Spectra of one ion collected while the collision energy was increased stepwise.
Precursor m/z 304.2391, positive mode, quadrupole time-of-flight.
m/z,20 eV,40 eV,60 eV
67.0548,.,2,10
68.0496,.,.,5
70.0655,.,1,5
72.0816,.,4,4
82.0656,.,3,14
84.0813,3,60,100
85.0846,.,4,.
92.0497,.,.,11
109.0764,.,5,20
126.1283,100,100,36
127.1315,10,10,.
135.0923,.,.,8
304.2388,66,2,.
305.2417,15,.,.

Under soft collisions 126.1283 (C8H16N+) leads; under hard collisions 84.0813 (C5H10N+) leads.
Q: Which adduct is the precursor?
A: [M+H]+
Q: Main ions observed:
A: 126.1283 C8H16N+, 109.0764 C6H9N2+, 92.0497 C6H6N+, 84.0813 C5H10N+, 82.0656 C5H8N+, 67.0548 C5H7+
Q: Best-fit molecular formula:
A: C18H29N3O
Q: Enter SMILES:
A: CC(C)N1CCC(Nc2cccc(NC(=O)CCC)c2)CC1
Q: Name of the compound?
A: N-(3-{[1-(propan-2-yl)piperidin-4-yl]amino}phenyl)butanamide
